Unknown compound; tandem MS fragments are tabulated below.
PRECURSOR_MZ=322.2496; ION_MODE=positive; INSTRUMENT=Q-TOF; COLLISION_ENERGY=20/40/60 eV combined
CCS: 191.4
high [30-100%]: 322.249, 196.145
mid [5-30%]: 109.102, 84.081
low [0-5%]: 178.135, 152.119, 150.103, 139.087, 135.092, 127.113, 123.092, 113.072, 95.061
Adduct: [M+H]+
Formula: C18H31N3O2
Groups: amide, alcohol, piperidine, pyrazole
Smiles: CCC(CC(=O)N1CCC(c2ccnn2CCO)CC1)C(C)C
